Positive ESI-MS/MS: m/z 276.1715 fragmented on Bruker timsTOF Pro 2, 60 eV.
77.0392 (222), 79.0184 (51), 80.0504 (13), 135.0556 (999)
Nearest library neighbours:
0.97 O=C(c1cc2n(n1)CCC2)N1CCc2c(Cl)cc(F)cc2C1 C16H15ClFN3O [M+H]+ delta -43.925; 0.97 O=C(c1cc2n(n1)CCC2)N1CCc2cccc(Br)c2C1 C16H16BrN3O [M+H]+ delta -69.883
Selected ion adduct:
[M+H]+
So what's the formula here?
C15H21N3O2
What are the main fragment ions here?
135.0556 C7H7N2O+, 79.0184 C5H3O+, 77.0392 C6H5+
Structural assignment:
O=C(c1cc2n(n1)CCC2)N1CC2CCC(O)CC2C1
Identify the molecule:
2-{4H,5H,6H-pyrrolo[1,2-b]pyrazole-2-carbonyl}-octahydro-1H-isoindol-5-ol
